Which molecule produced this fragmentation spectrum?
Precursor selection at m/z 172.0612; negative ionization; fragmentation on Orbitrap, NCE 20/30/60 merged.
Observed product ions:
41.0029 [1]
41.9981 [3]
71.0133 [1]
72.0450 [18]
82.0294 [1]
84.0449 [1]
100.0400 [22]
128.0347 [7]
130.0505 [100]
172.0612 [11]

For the [M-H]- case the neutral comes to 172.0612 + 1.0073 = 173.0685 Da.
Exactly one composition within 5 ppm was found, C7H11NO4, at -1.9 ppm and RDBE 3.
Product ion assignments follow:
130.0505 C5H8NO3-, loss of ketene (C2H2O)
128.0347 C5H6NO3-, loss of C2H4O
100.0400 C4H6NO2-, loss of C3H4O2
72.0450 C3H6NO-, loss of C4H4O3
41.9981 CNO-, loss of C6H10O3; cyanate
Putative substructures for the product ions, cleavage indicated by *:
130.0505 *N1CC(O)CC1C(=O)O
128.0347 *N1CC(O)CC1C(=O)O
100.0400 *C(O)CN(*)C(C)=O
72.0450 *CN(*)C(C)=O
Formula C7H11NO4 - structure CC(=O)N1CC(O)CC1C(=O)O.
Alternative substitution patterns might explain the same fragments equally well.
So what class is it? Carboxylic acids and derivatives / Amino acids, peptides, and analogues
